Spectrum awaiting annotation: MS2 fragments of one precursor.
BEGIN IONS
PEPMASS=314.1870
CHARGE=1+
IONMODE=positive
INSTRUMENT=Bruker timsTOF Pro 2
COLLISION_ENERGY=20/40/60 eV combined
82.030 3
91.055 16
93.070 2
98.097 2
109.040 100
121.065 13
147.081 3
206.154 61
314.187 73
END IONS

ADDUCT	[M+H]+
FORMULA	C18H23N3O2
NAME	4-[(2-methoxyphenyl)methyl]-1-(5-methyl-1H-pyrazole-4-carbonyl)piperidine
SMILES	COc1ccccc1CC1CCN(C(=O)c2cn[nH]c2C)CC1
